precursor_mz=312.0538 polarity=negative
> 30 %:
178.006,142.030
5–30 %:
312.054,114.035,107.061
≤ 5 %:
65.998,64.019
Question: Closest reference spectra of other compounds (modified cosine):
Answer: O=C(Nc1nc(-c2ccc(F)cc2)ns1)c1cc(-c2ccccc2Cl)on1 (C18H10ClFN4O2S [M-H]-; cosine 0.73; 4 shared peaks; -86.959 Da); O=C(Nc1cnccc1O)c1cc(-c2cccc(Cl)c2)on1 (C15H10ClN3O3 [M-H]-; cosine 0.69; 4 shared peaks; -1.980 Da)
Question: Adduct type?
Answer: [M-H]-
Question: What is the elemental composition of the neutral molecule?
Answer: C16H12ClN3O2
Question: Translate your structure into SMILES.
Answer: Cc1cccnc1NC(=O)c1c[nH]c2c(Cl)cccc2c1=O
Question: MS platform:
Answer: Orbitrap ID-X, MSn scans merged into one pseudo-MS2
Question: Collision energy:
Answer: stepped or merged NCE 20/40/45/60
